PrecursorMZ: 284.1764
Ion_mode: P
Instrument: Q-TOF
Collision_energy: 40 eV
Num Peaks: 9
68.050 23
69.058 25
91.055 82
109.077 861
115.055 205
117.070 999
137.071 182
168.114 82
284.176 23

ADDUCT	[M+H]+
FORMULA	C17H21N3O
SMILES	Cc1n[nH]c(C)c1CC(=O)N(C)C1CCc2ccccc21
